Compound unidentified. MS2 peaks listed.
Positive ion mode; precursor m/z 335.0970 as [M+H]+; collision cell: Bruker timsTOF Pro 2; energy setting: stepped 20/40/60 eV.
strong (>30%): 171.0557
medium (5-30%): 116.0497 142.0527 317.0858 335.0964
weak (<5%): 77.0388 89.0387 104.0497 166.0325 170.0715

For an [M+H]+ ion, the uncharged species has mass 335.0970 - 1.0073 = 334.0897 Da.
Formula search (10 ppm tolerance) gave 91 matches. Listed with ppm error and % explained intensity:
C15H15FN4O2S -0.8 ppm, 96%
C18H14N4OS +2.7 ppm, 100%
C10H10N10O4 +3.2 ppm, 100%
C10H10N10O4 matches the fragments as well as C18H14N4OS; still, the formula is C18H14N4OS (+2.7 ppm, RDBE 14).
Main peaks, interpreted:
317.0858 C18H13N4S+, loss of water (H2O)
171.0557 C10H7N2O+, loss of C8H8N2S
166.0325 C8H8NOS+, loss of C10H7N3
142.0527 C9H6N2+, loss of C9H9N2OS
77.0388 C6H5+, loss of C12H10N4OS; phenyl
Annotated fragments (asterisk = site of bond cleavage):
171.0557 *C(=O)c1ccn(-c2ccccc2)n1
166.0325 *C(=O)Nc1sc2c(c1*)CCC2
142.0527 *c1ccn(-c2ccccc2)n1
77.0388 *c1ccccc1
Assigned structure N#Cc1c(NC(=O)c2ccn(-c3ccccc3)n2)sc2c1CCC2; molecular formula C18H14N4OS.
